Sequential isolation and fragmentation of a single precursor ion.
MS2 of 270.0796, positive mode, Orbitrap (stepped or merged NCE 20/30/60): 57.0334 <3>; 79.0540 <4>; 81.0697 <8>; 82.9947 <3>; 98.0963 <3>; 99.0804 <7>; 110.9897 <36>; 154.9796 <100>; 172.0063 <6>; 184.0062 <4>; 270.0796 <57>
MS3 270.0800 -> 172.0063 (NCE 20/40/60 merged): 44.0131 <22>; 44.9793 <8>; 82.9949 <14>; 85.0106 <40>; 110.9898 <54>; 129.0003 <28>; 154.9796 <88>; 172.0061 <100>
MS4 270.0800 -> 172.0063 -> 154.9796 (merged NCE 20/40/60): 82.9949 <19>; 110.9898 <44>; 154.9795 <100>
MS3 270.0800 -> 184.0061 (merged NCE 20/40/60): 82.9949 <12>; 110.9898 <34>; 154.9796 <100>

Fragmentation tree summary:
C12H16NO4S+ -(C6H10O)-> C6H6NO3S+ -(H3N)-> C6H3O3S+
C12H16NO4S+ -(C5H10O)-> C7H6NO3S+
Q: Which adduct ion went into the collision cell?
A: [M+H]+
Q: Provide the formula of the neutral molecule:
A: C12H15NO4S
Q: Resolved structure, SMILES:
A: C1CCOCC1CNC(=O)c1ccc(C(=O)O)s1
